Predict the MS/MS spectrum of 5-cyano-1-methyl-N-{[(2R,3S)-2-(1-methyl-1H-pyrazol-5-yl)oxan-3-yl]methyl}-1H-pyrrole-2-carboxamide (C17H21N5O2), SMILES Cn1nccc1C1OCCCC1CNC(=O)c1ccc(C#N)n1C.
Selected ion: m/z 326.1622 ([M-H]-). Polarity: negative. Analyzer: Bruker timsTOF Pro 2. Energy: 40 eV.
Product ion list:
strong (>30%): 105.047
medium (5-30%): 89.015 90.024 103.031
Collision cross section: 180.7
